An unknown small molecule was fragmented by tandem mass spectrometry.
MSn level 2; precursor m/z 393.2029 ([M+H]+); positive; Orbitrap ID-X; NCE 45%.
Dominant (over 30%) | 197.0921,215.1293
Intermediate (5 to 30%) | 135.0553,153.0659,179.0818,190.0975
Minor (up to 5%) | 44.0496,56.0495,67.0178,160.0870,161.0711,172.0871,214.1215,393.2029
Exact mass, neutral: 392.1961
State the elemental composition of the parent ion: C21H25N6O2+
Top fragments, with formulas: 215.1293 C12H15N4+; 190.0975 C10H12N3O+; 179.0818 C9H11N2O2+; 172.0871 C10H10N3+; 153.0659 C7H9N2O2+; 135.0553 C7H7N2O+; 44.0496 C2H6N+
Anyone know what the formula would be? C21H24N6O2
Calc. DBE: 13
Substructures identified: amide, benzene ring, pyrazole
Structure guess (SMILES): CC1Cc2c(C(=O)N3CCn4c(Cc5ccccc5)nnc4C3)n[nH]c2C(C)O1
